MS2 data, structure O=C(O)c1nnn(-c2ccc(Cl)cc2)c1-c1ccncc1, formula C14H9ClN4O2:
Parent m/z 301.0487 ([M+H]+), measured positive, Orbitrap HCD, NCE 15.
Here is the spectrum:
Ion m/z	INTENSITY
194.0835	99
229.0524	646
257.0586	999
301.0486	59
